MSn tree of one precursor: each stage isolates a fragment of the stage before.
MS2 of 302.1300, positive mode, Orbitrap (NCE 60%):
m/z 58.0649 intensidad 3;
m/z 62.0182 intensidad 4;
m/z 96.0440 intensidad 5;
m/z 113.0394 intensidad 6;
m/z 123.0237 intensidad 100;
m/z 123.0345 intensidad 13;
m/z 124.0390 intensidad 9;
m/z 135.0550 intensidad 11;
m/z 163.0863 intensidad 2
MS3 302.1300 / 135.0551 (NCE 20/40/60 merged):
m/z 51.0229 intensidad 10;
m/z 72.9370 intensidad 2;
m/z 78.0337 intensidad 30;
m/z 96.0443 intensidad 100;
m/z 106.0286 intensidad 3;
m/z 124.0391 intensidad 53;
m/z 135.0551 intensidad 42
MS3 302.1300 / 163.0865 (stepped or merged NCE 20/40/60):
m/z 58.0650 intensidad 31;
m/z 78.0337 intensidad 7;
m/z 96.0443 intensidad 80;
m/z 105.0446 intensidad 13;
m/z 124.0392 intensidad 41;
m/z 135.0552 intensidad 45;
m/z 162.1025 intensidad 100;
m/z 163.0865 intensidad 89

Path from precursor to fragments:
C16H17FN3O2+, minus C9H10FNO gives C7H7N2O+
C16H17FN3O2+, minus C7H6FNO gives C9H11N2O+
adduct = [M+H]+
formula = C16H16FN3O2
smiles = c1cc(C(=O)NCCCNC(=O)c2ccccn2)ccc1F
